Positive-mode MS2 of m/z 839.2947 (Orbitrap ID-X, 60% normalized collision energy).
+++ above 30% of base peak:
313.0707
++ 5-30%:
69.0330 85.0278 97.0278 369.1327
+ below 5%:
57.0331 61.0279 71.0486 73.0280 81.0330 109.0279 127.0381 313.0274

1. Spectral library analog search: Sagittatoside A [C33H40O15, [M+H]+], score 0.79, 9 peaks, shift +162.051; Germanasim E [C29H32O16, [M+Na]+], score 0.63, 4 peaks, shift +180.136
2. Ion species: [M+H]+
3. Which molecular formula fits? C39H50O20
4. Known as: Epimedin A1
5. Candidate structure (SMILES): COc1ccc(-c2oc3c(CC=C(C)C)c(OC4OC(CO)C(O)C(O)C4O)cc(O)c3c(=O)c2OC2OC(C)C(O)C(OC3OC(CO)C(O)C(O)C3O)C2O)cc1
6. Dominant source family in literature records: Berberidaceae
